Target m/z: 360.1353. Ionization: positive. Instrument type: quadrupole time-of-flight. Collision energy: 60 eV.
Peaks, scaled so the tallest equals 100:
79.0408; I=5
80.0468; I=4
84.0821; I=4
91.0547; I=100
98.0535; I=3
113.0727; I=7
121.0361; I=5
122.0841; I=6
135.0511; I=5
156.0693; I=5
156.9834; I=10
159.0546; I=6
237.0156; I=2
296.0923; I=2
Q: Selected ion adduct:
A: [M+Na]+
Q: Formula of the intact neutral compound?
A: C16H23N3O3S
Q: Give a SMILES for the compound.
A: O=C(C1CCCN1S(=O)(=O)Cc1ccccc1)N1CCNCC1
